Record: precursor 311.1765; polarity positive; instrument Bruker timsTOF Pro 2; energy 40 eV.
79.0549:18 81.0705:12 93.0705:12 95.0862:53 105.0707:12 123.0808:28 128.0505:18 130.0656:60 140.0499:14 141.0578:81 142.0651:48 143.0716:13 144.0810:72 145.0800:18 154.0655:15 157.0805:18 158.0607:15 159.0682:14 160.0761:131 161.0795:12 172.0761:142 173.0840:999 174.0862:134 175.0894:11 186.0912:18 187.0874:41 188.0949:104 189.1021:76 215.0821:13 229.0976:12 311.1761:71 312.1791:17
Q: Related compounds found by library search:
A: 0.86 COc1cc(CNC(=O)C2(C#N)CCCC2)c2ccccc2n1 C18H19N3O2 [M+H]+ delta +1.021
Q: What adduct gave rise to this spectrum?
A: [M+H]+
Q: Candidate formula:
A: C19H22N2O2
Q: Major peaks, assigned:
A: 189.1021 C11H13N2O+; 188.0949 C11H12N2O+; 173.0840 C11H11NO+; 172.0761 C11H10NO+; 160.0761 C10H10NO+; 144.0810 C10H10N+; 141.0578 C10H7N+; 130.0656 C9H8N+
Q: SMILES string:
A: COc1cc(CNC(=O)C2CC23CCCC3)c2ccccc2n1
Q: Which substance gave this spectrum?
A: N-[(2-methoxyquinolin-4-yl)methyl]spiro[2.4]heptane-1-carboxamide
